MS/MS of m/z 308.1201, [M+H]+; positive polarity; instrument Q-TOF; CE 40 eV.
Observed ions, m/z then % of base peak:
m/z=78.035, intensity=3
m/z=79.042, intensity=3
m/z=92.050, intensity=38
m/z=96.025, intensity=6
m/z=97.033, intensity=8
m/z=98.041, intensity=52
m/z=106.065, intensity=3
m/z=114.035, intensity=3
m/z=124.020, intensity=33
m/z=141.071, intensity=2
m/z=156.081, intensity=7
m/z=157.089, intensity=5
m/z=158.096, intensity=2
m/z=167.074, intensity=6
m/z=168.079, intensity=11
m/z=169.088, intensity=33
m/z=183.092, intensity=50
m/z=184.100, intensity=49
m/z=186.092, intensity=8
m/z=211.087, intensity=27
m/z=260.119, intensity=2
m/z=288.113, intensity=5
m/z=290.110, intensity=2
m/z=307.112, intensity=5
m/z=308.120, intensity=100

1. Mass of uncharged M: 307.1121
2. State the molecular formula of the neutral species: C18H14FN3O
3. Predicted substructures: amide; benzene ring; pyridine; aryl fluoride
4. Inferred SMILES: O=C(Nc1ccc(Cc2ccncc2)cc1)c1ccncc1F
5. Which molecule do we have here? 3-fluoro-N-{4-[(pyridin-4-yl)methyl]phenyl}pyridine-4-carboxamide
